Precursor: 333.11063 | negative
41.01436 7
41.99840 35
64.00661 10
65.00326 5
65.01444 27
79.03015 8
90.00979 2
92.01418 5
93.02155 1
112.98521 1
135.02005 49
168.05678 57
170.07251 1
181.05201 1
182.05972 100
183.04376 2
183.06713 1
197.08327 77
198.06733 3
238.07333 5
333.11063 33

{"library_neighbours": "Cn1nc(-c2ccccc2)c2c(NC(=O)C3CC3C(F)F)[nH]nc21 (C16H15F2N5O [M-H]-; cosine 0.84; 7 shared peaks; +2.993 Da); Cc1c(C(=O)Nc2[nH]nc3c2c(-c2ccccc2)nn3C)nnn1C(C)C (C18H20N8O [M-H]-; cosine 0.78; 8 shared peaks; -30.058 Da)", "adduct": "[M-H]-", "formula": "C17H14N6O2", "smiles": "Cn1nc(-c2ccccc2)c2c(NC(=O)c3cncc(O)c3)[nH]nc21", "instrument": "Orbitrap ID-X, MSn scans merged into one pseudo-MS2", "collision_energy": "stepped or merged NCE 20/30/40/60"}
